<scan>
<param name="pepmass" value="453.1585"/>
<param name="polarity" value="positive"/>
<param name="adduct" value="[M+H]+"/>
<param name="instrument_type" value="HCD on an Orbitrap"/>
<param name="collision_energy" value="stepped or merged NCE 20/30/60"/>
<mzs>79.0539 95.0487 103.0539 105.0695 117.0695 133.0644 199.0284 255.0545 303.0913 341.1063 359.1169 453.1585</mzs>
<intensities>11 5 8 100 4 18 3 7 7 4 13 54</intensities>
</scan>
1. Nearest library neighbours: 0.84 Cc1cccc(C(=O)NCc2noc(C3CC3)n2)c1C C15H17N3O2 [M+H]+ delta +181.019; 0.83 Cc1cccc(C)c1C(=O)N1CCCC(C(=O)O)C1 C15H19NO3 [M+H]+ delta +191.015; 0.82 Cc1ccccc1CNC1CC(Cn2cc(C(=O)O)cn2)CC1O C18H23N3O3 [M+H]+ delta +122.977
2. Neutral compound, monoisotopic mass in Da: 452.1518
3. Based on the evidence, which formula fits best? C23H24N4O4S
4. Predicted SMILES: Cn1c(=O)[nH]c(=O)c2c1nc(SCCc1ccccc1)n2CC(O)COc1ccccc1
